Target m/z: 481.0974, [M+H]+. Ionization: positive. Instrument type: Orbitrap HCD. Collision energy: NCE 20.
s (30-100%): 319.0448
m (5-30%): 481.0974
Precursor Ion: C21H21O13+
Formula: C21H20O13
Rdbe: 12
Groups: phenol, alcohol, glycoside, benzene ring
Name: Gossypin
Smiles: c1cc(O)c(O)cc1-c1oc2c(OC3OC(CO)C(O)C(O)C3O)c(O)cc(O)c2c(=O)c1O
